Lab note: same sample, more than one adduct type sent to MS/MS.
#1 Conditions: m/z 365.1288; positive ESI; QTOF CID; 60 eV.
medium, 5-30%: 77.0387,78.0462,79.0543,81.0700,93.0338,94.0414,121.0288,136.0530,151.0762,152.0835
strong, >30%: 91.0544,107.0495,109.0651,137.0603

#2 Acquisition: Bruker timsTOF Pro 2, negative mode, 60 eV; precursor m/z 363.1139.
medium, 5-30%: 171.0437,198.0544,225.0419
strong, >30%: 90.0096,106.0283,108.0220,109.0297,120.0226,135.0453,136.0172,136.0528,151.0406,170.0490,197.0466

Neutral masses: 364.1215 from 365.1288 as [M+H]+, 364.1212 from 363.1139 as [M-H]-.
Which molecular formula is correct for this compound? C16H20N4O4S. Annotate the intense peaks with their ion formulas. from the [M-H]- precursor, 135.0453 C8H7O2-, 90.0096 C4N3-. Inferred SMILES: n1c(NS(=O)(=O)c2cc(OC)c(OC)cc2C)c(C#N)cn1C(C)C. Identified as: N-[4-cyano-1-(propan-2-yl)-1H-pyrazol-3-yl]-4,5-dimethoxy-2-methylbenzene-1-sulfonamide.
